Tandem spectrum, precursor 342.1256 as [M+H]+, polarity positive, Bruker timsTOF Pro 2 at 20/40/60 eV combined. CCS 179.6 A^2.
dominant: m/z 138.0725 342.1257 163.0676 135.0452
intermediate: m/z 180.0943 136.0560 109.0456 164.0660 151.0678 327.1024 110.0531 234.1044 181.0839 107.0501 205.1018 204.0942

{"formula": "C18H16FN3O3", "smiles": "C(Nc1cc(C)cc(F)c1)c1noc(C2COc3ccccc3O2)n1"}
